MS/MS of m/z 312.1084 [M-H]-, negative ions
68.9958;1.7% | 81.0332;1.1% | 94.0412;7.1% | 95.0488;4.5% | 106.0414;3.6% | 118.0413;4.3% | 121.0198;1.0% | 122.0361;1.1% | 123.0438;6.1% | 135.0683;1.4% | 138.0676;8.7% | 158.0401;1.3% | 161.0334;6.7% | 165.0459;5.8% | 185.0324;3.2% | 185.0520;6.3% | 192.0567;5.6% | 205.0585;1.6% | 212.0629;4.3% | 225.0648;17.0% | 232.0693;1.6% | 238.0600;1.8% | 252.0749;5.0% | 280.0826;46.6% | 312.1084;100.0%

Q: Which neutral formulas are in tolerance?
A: C13H14F3N5O (+2.0 ppm), C13H20ClN5S (+9.2 ppm), C15H17F2NO4 (+9.9 ppm); 37 CHNOPSFCl formulas within 10 ppm
Q: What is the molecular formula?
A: C13H14F3N5O
Q: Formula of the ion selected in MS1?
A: C13H13F3N5O-
Q: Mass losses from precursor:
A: CH4O (methanol) to 280.0826
Q: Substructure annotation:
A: methoxy, pyridine, pyrrolidine, trifluoromethyl
Q: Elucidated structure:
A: C(F)(F)(F)c1cccnc1N1CC(OC)C(c2c[nH]nn2)C1
Q: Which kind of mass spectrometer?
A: Bruker timsTOF Pro 2
Q: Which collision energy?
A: 20/40/60 eV combined
Q: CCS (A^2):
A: 171.0
